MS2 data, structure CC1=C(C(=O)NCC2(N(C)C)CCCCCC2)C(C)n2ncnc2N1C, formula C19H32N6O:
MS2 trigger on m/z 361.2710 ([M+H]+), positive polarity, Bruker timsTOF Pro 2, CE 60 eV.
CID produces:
mass_to_charge=67.055 | rel=6 | annotation=C5H7+
mass_to_charge=135.067 | rel=5 | annotation=C6H7N4+
mass_to_charge=148.075 | rel=9 | annotation=C9H10NO+
mass_to_charge=149.082 | rel=10 | annotation=C7H9N4+
mass_to_charge=163.098 | rel=10 | annotation=C8H11N4+
mass_to_charge=191.093 | rel=100 | annotation=C9H11N4O+
CCS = 193.9
